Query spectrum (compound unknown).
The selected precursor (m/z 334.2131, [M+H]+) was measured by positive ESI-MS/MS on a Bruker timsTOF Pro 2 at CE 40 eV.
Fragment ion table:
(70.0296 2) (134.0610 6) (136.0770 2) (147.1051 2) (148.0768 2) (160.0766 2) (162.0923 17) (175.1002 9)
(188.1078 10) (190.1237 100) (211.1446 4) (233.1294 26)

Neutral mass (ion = [M+H]+): 334.2131 - 1.0073 = 333.2058 Da.
Within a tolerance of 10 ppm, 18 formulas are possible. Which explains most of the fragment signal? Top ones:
C18H27N3O3 +1.7 ppm, 95%
C11H24FN9O2 +6.4 ppm, 83%
C14H23N9O +9.8 ppm, 81%
Fragment-based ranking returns C18H27N3O3; error = +1.7 ppm, RDBE = 7.
Main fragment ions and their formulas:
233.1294 C13H17N2O2+, loss of C5H11NO
190.1237 C12H16NO+, loss of C6H12N2O2
188.1078 C12H14NO+, loss of C6H14N2O2
175.1002 C11H13NO+, loss of C7H15N2O2
162.0923 C10H12NO+, loss of C8H16N2O2
With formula C18H27N3O3, the structure that explains the spectrum is C1(C)COCCN1C(=O)NC1CCCN(c2cccc(OC)c2)C1.
